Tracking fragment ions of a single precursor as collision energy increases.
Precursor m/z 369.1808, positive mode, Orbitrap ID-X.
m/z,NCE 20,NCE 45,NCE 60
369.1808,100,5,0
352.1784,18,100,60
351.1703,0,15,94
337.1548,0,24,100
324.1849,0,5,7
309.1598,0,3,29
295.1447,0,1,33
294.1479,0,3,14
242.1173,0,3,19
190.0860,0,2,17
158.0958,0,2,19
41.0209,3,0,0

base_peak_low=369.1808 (C21H25N2O4+); base_peak_high=337.1548 (C20H21N2O3+)
Q: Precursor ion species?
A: [M+H]+
Q: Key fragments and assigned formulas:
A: 352.1784 C21H24N2O3+; 351.1703 C21H23N2O3+; 337.1548 C20H21N2O3+; 309.1598 C19H21N2O2+; 295.1447 C18H19N2O2+; 294.1479 C19H20NO2+; 242.1173 C15H16NO2+; 190.0860 C11H12NO2+
Q: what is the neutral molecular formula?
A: C21H24N2O4
Q: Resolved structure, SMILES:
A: N12C(=O)CC34C=CC[N+]5([O-])CCC(c6cc(OC)c(OC)cc61)C(CC3)C245
